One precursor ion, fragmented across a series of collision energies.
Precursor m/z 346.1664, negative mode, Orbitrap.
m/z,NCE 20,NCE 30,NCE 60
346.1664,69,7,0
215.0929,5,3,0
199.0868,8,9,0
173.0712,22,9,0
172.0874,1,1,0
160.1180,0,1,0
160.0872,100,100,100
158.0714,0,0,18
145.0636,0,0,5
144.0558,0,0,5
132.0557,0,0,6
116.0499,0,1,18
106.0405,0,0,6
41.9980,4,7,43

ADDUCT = [M-H]-
FORMULA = C20H21N5O
SMILES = n1(CC(=O)NCCCc2cnc3cc(C)nn3c2)ccc2ccccc21
